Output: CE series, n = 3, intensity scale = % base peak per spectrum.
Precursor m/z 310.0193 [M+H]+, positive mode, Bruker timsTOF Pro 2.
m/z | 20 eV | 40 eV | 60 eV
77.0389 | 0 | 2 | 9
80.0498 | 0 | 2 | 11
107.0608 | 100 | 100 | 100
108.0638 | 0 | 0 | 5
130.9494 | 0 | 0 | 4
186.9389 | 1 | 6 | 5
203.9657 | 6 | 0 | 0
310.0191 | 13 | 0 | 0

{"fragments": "107.0608 C6H7N2+; 80.0498 C5H6N+", "formula": "C12H12BrN3O2", "smiles": "Cc1cc(Br)oc1C(=O)NCCc1ccnnc1"}
